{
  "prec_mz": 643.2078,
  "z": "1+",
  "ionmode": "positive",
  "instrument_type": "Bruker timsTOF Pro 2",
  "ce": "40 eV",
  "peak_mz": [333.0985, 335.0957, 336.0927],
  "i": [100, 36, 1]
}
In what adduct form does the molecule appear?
[2M+Na]+
Formula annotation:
C15H19ClN2O3
